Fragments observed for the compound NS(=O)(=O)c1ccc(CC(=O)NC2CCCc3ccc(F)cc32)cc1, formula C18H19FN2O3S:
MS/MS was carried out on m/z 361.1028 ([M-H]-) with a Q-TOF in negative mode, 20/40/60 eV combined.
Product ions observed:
**big peaks (> 30 %)** 170.0285 [C7H8NO2S-], 361.1026 [C18H18FN2O3S-]
**mid-size peaks (5–30 %)** 78.9736 [HNO2S-], 154.0095
**small peaks (≤ 5 %)** 90.0474 [C7H6-], 169.0200
Collision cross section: 185.5
